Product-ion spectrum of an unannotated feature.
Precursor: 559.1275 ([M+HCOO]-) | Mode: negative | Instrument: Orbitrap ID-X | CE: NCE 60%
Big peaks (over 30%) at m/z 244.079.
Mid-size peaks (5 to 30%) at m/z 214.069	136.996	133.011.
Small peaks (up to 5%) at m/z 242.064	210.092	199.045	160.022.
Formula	C25H21F3N4O3S
Smiles	O=C(NCC1(c2nc(-c3ccccc3)cs2)CCOCC1)c1cccc(-c2noc(C(F)(F)F)n2)c1
